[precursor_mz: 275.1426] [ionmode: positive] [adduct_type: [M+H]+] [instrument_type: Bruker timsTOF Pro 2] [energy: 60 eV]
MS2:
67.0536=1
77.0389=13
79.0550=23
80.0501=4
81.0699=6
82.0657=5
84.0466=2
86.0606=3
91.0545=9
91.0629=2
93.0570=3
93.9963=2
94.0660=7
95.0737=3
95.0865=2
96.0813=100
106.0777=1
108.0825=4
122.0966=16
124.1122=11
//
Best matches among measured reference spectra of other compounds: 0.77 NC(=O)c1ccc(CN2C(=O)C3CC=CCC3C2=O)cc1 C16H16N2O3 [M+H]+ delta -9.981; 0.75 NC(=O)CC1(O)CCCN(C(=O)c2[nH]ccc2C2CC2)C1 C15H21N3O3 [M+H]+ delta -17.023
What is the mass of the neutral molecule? 274.1351
Formula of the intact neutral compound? C12H22N2O3S
Total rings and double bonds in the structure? 3
Structure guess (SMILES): O=S(=O)(N1CCOCC1)N1CCCC2CCCC21
